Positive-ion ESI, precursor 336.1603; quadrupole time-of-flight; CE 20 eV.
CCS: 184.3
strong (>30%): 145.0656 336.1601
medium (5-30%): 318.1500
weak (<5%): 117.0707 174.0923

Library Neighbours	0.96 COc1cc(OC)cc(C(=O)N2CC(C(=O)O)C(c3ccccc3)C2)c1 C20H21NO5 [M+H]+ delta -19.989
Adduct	[M+H]+
Formula	C21H21NO3
Fragments	318.1500 C21H20NO2+, 145.0656 C10H9O+
Smiles	c1cccc(C2CN(C(=O)c3ccc4c(c3)CCC4)CC2C(=O)O)c1
Name	rac-(3R,4R)-1-(2,3-dihydro-1H-indene-5-carbonyl)-4-phenylpyrrolidine-3-carboxylic acid
